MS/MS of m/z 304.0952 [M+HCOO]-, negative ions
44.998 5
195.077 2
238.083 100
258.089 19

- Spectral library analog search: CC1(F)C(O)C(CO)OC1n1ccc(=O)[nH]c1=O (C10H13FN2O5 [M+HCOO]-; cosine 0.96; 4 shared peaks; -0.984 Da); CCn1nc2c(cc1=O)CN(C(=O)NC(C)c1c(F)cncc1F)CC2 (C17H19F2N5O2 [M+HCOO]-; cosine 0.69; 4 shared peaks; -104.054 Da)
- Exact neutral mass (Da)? 259.0968
- Formula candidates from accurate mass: C10H14FN3O4 (+0.6 ppm), C6H19ClN5O2P (+2.0 ppm), C7H15F2N3O5 (-3.8 ppm); 9 CHNOPSFCl formulas within 5 ppm
- Candidate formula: C10H14FN3O4
- Formula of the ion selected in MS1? C11H15FN3O6-
- Label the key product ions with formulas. 258.089 C10H13FN3O4-; 238.083 C10H12N3O4-
- What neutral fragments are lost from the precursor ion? CH2O2 (formic acid from the adduct) to 258.089
- Number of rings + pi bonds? 5
- Likely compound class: Pyrimidine nucleosides / Pyrimidine 2-deoxyribonucleosides
- Any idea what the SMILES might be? CC1(F)C(O)C(CO)OC1n1ccc(N)nc1=O
- Which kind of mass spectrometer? Orbitrap ID-X
- Which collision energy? NCE 15%
